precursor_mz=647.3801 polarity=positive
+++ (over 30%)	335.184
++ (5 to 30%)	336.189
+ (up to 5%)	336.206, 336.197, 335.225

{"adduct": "[2M+Na]+", "formula": "C18H24N4O", "fragments": "335.184 C18H24N4NaO+", "instrument": "Bruker timsTOF Pro 2", "collision_energy": "20 eV", "ccs": "246.0"}
